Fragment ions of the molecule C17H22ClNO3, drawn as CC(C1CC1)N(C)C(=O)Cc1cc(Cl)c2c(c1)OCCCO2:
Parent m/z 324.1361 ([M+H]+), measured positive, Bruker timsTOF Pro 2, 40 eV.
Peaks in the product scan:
mz[197.037] = 1000 "C10H10ClO2+"; mz[169.006] = 285 "C8H6ClO2+"; mz[100.113] = 130 "C6H14N+"; mz[69.070] = 116 "C5H9+"; mz[133.065] = 68 "C9H9O+"; mz[105.070] = 47 "C8H9+"; mz[157.005] = 37 "C7H6ClO2+"; mz[115.055] = 25 "C9H7+"; mz[169.042] = 24 "C9H10ClO+"; mz[141.011] = 24 "C7H6ClO+"
